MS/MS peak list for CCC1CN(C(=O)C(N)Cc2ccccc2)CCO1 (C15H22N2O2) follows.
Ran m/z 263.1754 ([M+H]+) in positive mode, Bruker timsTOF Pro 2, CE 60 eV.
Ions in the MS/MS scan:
(77.039, 42%)(C6H5+)  (91.055, 20%)(C7H7+)  (93.070, 8%)(C7H9+)  (102.047, 3%)(C8H6+)  (103.055, 100%)(C8H7+)  (116.107, 4%)(C6H14NO+)  (118.066, 2%)(C8H8N+)  (119.073, 3%)(C8H9N+)  (120.081, 42%)(C8H10N+)
